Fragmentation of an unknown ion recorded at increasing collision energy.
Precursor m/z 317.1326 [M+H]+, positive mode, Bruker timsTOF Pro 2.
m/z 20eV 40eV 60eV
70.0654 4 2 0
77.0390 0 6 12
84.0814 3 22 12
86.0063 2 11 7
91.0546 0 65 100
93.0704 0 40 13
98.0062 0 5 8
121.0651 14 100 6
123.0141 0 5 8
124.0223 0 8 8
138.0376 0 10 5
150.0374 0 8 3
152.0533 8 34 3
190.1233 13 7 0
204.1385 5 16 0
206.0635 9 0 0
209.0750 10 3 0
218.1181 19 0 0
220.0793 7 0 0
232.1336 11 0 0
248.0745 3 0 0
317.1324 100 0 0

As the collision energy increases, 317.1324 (C17H21N2O2S+) gives way to 91.0546 (C7H7+) as the dominant ion.
- From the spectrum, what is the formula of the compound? C17H20N2O2S
- Best-matching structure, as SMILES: O=C(COc1ccc(C)cc1)N1CCCCC1c1nccs1
